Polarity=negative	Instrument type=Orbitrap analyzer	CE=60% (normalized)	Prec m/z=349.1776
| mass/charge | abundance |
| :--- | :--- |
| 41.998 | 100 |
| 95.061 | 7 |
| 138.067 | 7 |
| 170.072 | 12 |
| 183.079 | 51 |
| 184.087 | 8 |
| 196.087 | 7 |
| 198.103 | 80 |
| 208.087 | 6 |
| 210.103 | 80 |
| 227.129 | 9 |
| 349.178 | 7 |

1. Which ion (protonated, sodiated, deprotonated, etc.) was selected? [M-H]-
2. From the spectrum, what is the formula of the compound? C19H22N6O
3. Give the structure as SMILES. Cc1cc(C(=O)N2CCC(c3nc(-c4ccccc4)n[nH]3)CC2)nn1C
